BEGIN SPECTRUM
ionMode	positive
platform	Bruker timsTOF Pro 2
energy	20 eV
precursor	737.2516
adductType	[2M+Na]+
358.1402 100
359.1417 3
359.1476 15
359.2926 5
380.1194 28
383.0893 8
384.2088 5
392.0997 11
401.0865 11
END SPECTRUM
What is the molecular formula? C18H19N3O5
